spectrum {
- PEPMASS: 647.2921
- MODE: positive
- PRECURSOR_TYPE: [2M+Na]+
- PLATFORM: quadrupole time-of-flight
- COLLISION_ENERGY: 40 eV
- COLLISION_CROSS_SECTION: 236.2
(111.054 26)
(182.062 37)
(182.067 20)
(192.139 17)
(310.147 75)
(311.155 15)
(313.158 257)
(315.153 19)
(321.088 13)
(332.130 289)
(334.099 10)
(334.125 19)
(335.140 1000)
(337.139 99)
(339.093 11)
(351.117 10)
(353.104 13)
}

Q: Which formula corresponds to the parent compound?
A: C15H24N2O3S
Q: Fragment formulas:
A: 335.140 C15H24N2NaO3S+
Q: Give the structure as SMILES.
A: O=C(C1CC1C1CC1)N1CCCC(N2CCCS2(=O)=O)C1
